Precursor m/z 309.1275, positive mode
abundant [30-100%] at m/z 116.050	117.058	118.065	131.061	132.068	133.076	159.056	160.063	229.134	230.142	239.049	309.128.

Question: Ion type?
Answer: [M+H]+
Question: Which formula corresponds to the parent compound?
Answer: C15H20N2O3S
Question: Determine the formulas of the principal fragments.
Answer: 239.049 C10H11N2O3S+; 230.142 C14H18N2O+; 133.076 C8H9N2+
Question: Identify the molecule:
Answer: 2-cyclopropyl-N-(1-methanesulfonyl-2,3-dihydro-1H-indol-4-yl)propanamide
Question: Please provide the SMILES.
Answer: CC(C(=O)Nc1cccc2c1CCN2S(C)(=O)=O)C1CC1
Question: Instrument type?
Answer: Bruker timsTOF Pro 2
Question: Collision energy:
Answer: stepped 20/40/60 eV
Question: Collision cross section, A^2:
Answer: 174.4
